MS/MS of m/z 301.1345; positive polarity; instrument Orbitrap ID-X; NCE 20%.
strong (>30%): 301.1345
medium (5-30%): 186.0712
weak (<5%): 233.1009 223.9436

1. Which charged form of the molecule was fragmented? [M+H]+
2. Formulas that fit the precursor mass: C17H17FN2O2 (-0.6 ppm), C14H18F2N2O3 (-4.4 ppm), C12H26ClO4P (+5.0 ppm); 20 CHNOPSFCl formulas within 5 ppm
3. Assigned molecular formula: C17H17FN2O2
4. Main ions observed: 186.0712 C12H9FN+
5. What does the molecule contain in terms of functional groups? amide, benzene ring, pyridine, aryl fluoride
6. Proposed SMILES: O=C(NCc1cccnc1-c1ccc(F)cc1)C1CCCO1
7. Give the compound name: N-{[2-(4-FLUOROPHENYL)PYRIDIN-3-YL]METHYL}OXOLANE-2-CARBOXAMIDE
